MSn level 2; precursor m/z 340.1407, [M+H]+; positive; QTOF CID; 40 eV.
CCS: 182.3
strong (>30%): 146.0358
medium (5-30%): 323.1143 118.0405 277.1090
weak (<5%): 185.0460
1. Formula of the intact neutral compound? C17H17N5O3
2. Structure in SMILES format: NC(=O)c1cnn2c(C(=O)NCC(O)Cc3ccccc3)ccnc12
